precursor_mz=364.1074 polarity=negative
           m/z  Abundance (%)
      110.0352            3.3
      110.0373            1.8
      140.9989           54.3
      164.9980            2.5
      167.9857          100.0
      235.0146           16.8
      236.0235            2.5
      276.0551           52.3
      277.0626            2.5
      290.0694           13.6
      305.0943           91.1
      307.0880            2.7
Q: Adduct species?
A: [M-H]-
Q: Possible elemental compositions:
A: C17H20ClN3O4 (+1.2 ppm), C9H18F3N5O7 (-3.2 ppm), C15H16F5N3O2 (-4.4 ppm), C13H16ClN9O2 (+8.6 ppm); 106 CHNOPSFCl formulas within 10 ppm
Q: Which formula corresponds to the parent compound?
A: C17H20ClN3O4
Q: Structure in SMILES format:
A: CCC(CC)n1nccc1C(=O)Nc1ccc(OCC(=O)O)c(Cl)c1
Q: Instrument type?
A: Bruker timsTOF Pro 2
Q: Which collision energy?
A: 40 eV
Q: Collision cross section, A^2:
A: 189.5
